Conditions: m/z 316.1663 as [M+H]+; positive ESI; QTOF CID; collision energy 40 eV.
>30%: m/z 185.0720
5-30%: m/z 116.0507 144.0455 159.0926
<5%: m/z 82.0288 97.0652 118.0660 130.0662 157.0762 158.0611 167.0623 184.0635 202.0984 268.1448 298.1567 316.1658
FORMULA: C17H21N3O3
SMILES: Cc1cc(C(=O)NCC2(O)CCOCC2)nn1-c1ccccc1
NAME: N-[(4-hydroxyoxan-4-yl)methyl]-5-methyl-1-phenyl-1H-pyrazole-3-carboxamide
